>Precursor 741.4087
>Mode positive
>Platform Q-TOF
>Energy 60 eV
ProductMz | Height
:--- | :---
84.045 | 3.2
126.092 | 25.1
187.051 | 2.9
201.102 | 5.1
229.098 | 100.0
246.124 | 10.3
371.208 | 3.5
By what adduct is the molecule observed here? [2M+H]+
What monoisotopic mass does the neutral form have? 370.2005
What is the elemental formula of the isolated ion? C40H53N8O6+
Give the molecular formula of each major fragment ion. 371.208 C20H27N4O3+; 246.124 C13H16N3O2+; 229.098 C13H13N2O2+; 201.102 C12H13N2O+; 126.092 C7H12NO+
Which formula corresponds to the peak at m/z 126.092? C7H12NO+
Formula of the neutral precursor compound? C20H26N4O3
Index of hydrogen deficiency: 10
What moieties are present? amide; lactam; benzene ring; pyrazole
What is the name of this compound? N-[5-oxo-1-(propan-2-yl)pyrrolidin-3-yl]-1-phenyl-4-propoxy-1H-pyrazole-3-carboxamide
Deduced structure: CCCOc1cn(-c2ccccc2)nc1C(=O)NC1CC(=O)N(C(C)C)C1
